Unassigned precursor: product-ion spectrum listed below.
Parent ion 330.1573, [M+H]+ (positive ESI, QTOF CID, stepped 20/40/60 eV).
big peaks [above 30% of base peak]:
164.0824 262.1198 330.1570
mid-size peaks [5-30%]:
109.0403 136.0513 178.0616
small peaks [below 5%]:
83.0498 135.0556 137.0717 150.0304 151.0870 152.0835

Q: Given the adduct [M+H]+, what is the neutral mass? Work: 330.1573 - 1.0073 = 329.1500 Da.
Candidates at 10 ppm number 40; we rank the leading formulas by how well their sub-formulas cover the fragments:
C13H20FN5O4 +0.3 ppm, 100%
C14H24N3O4P -1.3 ppm, 100%
C16H19N5O3 +3.7 ppm, 100%
C11H20ClN9O +6.3 ppm, 100%
Tied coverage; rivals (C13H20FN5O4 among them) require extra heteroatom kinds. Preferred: C16H19N5O3, +3.7 ppm, RDBE 10.
Formulas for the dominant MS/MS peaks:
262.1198 C13H16N3O3+, loss of C3H4N2
178.0616 C8H8N3O2+, loss of C8H12N2O
164.0824 C8H10N3O+, loss of C8H10N2O2
136.0513 C6H6N3O+, loss of C10H14N2O2
109.0403 C5H5N2O+, loss of C11H15N3O2
Cleaved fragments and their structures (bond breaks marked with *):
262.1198 *CC1CCOC1c1nc(-c2c(CC)noc2C)no1
178.0616 *c1nc(-c2c(CC)noc2C)no1
What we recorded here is 3-(3-ethyl-5-methyl-1,2-oxazol-4-yl)-5-[(2S,3S)-3-[(1H-imidazol-1-yl)methyl]oxolan-2-yl]-1,2,4-oxadiazole, with formula C16H19N5O3 and SMILES n1ccn(CC2CCOC2c2nc(-c3c(CC)noc3C)no2)c1.
This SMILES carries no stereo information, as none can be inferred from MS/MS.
